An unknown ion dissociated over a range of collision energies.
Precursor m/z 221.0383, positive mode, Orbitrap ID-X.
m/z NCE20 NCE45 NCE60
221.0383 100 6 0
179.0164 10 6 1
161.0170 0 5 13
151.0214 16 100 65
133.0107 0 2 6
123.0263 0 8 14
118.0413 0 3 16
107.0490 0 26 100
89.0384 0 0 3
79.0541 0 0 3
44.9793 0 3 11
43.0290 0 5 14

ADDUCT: [M+H]+
FORMULA: C10H8N2O2S
SMILES: NC1=NC(=O)C(=Cc2ccc(O)cc2)S1
NAME: Z-5-(4-Hydroxybenzylidene)-2-imino-1,3-thiazolidin-4-one
